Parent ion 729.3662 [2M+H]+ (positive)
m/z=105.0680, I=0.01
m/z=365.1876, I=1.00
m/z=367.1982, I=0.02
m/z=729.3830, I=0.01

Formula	C22H24N2O3
Groups	amide, lactam, phenol, benzene ring
Name	5-(6-hydroxy-1,2,3,4-tetrahydroisoquinoline-2-carbonyl)-1-[(4-methylphenyl)methyl]pyrrolidin-2-one
Smiles	Cc1ccc(CN2C(=O)CCC2C(=O)N2CCc3cc(O)ccc3C2)cc1
Instrument	Bruker timsTOF Pro 2
Collision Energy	20 eV
Ccs	285.5
